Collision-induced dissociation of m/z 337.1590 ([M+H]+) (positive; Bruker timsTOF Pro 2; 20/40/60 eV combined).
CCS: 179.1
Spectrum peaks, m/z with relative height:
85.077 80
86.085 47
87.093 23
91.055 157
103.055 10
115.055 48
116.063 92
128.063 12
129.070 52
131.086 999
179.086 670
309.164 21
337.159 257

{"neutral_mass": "336.1508", "precursor_ion": "C17H25N2O3S+", "fragments": "131.086 C10H11+; 116.063 C9H8+; 91.055 C7H7+", "diagnostic_ions": "91.055 = benzyl/tropylium", "formula": "C17H24N2O3S", "rdbe": "7", "groups": "amide, sulfonamide, benzene ring, piperazine", "smiles": "CCS(=O)(=O)N1CCN(C(=O)Cc2ccc3c(c2)CCC3)CC1"}
